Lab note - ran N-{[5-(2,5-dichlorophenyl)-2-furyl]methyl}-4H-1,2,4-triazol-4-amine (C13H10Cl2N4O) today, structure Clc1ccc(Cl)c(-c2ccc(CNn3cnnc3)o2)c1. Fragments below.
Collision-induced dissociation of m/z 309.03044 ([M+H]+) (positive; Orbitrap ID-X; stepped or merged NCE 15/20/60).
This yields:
'70.03982': 2
'126.04634': 5
'162.02309': 41
'177.03405': 9
'182.97635': 49
'189.02145': 2
'196.99196': 3
'212.00302': 8
'239.99783': 100
'309.03077': 7
